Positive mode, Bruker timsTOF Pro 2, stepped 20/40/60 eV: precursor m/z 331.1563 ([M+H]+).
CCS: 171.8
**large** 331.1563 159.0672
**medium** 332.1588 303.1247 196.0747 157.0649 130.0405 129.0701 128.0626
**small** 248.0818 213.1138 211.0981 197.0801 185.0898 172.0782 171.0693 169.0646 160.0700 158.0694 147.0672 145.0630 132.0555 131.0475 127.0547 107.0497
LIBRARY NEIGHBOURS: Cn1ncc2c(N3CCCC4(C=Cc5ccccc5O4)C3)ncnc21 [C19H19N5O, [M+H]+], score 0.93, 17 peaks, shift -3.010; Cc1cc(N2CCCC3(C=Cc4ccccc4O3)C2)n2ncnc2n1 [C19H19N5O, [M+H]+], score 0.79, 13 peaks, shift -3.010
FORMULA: C20H18N4O
FRAGMENTS: 159.0672 C8H7N4+, 157.0649 C11H9O+, 130.0405 C7H4N3+
SMILES: C1=CC2(CCCN(c3ccc4nccnc4n3)C2)Oc2ccccc21
